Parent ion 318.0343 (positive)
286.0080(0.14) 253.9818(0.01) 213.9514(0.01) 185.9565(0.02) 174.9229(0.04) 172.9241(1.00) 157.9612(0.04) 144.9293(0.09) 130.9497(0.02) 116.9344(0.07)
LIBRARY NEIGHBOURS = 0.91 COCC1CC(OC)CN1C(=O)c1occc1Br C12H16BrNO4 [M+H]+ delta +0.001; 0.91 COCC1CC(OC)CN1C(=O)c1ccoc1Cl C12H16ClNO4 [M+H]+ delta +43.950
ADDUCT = [M+H]+
NEUTRAL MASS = 317.0263
FORMULA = C12H16BrNO4
NEUTRAL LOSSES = CH4O (methanol) to 286.0080
GROUPS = amide; methoxy; pyrrolidine; furan; aryl bromide
NAME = (2S,4R)-1-(5-bromofuran-3-carbonyl)-4-methoxy-2-(methoxymethyl)pyrrolidine
SMILES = COCC1CC(OC)CN1C(=O)c1coc(Br)c1
INSTRUMENT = Bruker timsTOF Pro 2
COLLISION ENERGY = 40 eV
